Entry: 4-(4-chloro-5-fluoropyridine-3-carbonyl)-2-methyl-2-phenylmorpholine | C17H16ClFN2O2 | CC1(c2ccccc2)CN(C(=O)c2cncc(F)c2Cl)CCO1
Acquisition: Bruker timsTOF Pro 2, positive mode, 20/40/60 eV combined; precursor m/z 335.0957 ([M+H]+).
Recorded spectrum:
m/e	Abundance
335.0964	100
157.9807	40
129.9856	31
159.9965	14
96.0244	11
202.0071	10
91.0544	6
124.0196	6
132.0015	5
117.0703	5
115.0544	5
146.0966	4
105.0701	4
102.9750	4
109.9793	4
176.1073	4
177.1147	4
317.0856	3
160.1122	2
CCS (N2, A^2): 170.3
